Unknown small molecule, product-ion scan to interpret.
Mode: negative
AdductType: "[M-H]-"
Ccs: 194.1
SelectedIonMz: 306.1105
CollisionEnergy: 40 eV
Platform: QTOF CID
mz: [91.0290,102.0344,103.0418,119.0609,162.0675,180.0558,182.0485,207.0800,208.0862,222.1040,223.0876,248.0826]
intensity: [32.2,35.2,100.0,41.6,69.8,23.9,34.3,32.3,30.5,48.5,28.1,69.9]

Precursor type [M-H]-; M(neutral) = 306.1105 + 1.0073 = 307.1178 Da.
Considering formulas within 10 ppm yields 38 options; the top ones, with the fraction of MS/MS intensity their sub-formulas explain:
C15H13N7O -1.2 ppm, 100%
C12H14FN7O2 -5.0 ppm, 100%
C13H18N5O2P -6.6 ppm, 100%
Tied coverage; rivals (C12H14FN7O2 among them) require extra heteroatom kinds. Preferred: C15H13N7O, -1.2 ppm, RDBE 13.
Working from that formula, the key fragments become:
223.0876 C14H11N2O-, loss of CHN5
222.1040 C14H12N3-, loss of CN4O
208.0862 C13H10N3-, loss of C2H2N4O
180.0558 C11H6N3-, loss of C4H6N4O
162.0675 C8H8N3O-, loss of C7H4N4
119.0609 C7H7N2-, loss of C8H5N5O
103.0418 C7H5N-, loss of C8H7N6O
102.0344 C7H4N-, loss of C8H8N6O
91.0290 C5H3N2-, loss of C10H9N5O
Pieces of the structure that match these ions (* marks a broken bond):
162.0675 *NC(=O)c1ccnc(C2CC2)n1
119.0609 *c1ccnc(C2CC2)n1
Spectrum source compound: O=C(Nc1cccc(-c2nnn[nH]2)c1)c1ccnc(C2CC2)n1, C15H13N7O.
